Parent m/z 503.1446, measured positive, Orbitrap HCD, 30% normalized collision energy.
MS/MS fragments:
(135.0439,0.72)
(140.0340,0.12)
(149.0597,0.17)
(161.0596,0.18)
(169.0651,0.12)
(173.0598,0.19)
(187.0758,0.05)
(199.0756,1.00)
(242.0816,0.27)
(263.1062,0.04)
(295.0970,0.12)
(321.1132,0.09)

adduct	[M+H-H2O]+
neutral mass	520.1482
precursor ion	C27H23N2O8+
fragments	295.0970 C18H15O4+; 242.0816 C14H12NO3+; 199.0756 C13H11O2+; 173.0598 C11H9O2+; 169.0651 C12H9O+; 161.0596 C10H9O2+; 149.0597 C9H9O2+; 135.0439 C8H7O2+
formula	C27H24N2O9
groups	alcohol; nitro; carbamate; benzene ring; piperidine
smiles	O=C(Oc1ccc([N+](=O)[O-])cc1)N1CCC(C(O)(c2ccc3c(c2)OCO3)c2ccc3c(c2)OCO3)CC1
